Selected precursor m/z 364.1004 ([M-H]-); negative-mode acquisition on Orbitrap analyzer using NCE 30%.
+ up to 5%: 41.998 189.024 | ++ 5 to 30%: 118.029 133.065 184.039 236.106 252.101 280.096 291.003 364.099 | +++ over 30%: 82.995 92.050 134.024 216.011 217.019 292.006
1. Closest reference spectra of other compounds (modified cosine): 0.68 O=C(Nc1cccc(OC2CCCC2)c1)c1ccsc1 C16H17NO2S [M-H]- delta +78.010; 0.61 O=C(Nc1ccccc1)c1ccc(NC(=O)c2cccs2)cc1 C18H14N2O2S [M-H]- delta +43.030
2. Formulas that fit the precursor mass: C13H15N7O6 (-1.9 ppm), C21H19NO3S (-2.4 ppm), C19H18F3NOS (+4.3 ppm), C16H22F3NOS2 (-5.0 ppm); 53 CHNOPSFCl formulas within 5 ppm
3. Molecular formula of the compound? C21H19NO3S
4. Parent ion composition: C21H18NO3S-
5. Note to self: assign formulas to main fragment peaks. 217.019 C11H7NO2S-, 216.011 C11H6NO2S-, 134.024 C7H4NO2-, 92.050 C6H6N-, 82.995 C4H3S-
6. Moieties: amide, ketone, benzene ring, thiophene
7. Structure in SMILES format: Cc1ccc(C(=O)COc2cccc(NC(=O)c3cccs3)c2)cc1C
8. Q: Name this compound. N-[3-[2-(3,4-dimethylphenyl)-2-oxoethoxy]phenyl]thiophene-2-carboxamide
